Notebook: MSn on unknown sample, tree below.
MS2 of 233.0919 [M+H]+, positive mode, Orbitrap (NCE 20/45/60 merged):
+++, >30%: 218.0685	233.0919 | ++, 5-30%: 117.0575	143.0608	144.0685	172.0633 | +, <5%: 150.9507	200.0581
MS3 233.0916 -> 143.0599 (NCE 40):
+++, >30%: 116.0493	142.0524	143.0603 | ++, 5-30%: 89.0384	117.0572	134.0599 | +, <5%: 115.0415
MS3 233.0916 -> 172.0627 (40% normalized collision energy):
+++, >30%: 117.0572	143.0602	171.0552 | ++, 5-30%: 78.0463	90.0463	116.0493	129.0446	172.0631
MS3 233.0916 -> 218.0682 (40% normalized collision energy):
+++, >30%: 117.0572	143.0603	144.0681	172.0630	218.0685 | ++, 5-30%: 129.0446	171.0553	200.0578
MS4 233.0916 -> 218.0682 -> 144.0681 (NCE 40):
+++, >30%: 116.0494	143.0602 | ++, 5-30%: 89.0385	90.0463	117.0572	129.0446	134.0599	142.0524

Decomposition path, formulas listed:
C12H13N2O3+ -(C3H6O3)-> C9H7N2+
C12H13N2O3+ -(C2H5O2)-> C10H8N2O+
C12H13N2O3+ -(CH3)-> C11H10N2O3+ -(C2H2O3)-> C9H8N2+
- What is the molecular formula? C12H12N2O3
- Proposed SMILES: O=C(O)c1ccc2c(c1)NC(=O)C1CCCN21
